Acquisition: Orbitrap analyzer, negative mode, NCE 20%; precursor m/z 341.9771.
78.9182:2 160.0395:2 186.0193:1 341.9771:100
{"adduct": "[M-H]-", "neutral_mass": "342.9844", "formula": "C16H10BrNO3", "groups": "amide, benzene ring, aryl bromide", "smiles": "C(=O)(Nc1ccc2oc(=O)ccc2c1)c1cccc(Br)c1"}
